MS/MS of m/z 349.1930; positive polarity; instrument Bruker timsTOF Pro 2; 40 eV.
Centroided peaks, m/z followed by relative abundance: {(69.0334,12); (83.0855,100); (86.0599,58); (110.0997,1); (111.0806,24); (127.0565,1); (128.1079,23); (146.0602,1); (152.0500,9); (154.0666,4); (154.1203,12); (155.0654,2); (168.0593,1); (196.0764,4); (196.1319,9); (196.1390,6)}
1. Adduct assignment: [M+H]+
2. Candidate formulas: C19H25FN2O3 (+2.3 ppm), C15H24N8S (+3.6 ppm), C14H26ClFN6O (+4.8 ppm); 40 CHNOPSFCl formulas within 10 ppm
3. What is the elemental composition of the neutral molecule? C19H25FN2O3
4. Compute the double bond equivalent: 8
5. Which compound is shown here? N-[4-(6-fluoro-3,4-dihydro-2H-1,4-benzoxazin-4-yl)-4-oxobutan-2-yl]cyclohexanecarboxamide
6. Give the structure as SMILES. CC(CC(=O)N1CCOc2ccc(F)cc21)NC(=O)C1CCCCC1
